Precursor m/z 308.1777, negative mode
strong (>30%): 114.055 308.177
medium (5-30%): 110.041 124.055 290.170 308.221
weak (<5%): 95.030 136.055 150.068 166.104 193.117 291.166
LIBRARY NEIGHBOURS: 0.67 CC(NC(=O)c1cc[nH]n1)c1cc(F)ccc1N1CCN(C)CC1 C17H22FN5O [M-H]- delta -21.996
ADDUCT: [M-H]-
CANDIDATE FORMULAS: C16H24FN3O2 (-0.9 ppm), C9H24FN9S (-3.1 ppm), C16H27N3OS (-8.1 ppm); 15 CHNOPSFCl formulas within 10 ppm
FORMULA: C16H24FN3O2
FRAGMENTS: 290.170 C16H21FN3O-; 193.117 C11H14FN2-; 166.104 C10H13FN-; 114.055 C5H8NO2-; 110.041 C6H5FN-
SMILES: CCC(CO)NC(=O)NC1CCCN(c2cccc(F)c2)C1
INSTRUMENT: Bruker timsTOF Pro 2
COLLISION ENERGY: stepped 20/40/60 eV
CCS: 177.2
